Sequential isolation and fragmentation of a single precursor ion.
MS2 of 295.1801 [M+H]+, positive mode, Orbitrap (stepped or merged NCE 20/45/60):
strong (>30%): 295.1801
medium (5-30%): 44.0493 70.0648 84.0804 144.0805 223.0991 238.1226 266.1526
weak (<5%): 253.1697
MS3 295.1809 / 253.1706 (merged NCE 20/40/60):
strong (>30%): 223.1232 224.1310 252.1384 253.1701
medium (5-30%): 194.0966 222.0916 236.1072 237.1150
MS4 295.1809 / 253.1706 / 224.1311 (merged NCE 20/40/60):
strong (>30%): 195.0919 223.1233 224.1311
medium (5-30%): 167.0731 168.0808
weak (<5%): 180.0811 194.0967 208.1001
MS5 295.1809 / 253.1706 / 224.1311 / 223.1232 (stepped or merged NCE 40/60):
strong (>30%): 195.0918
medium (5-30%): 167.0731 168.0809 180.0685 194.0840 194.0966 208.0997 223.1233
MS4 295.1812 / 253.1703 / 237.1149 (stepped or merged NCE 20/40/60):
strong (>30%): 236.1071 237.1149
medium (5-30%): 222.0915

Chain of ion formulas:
C19H23N2O+, minus C2H2O gives C17H21N2+, minus C2H5 gives C15H16N2+, minus H gives C15H15N2+
Which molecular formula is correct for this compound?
C19H22N2O
Assigned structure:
CCC12CCCN3CCc4c(n(c5ccccc45)C(=O)C1)C32
Give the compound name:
eburnamonine
